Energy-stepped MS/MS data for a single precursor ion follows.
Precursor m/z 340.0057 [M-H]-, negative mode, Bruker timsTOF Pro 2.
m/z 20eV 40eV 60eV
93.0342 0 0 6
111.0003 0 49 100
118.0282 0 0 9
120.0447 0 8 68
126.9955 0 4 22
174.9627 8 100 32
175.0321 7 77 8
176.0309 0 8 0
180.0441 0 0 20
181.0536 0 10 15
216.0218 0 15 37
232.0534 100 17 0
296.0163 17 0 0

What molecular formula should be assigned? C14H12ClNO5S. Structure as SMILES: CN(c1cccc(O)c1)S(=O)(=O)c1ccc(C(=O)O)c(Cl)c1.
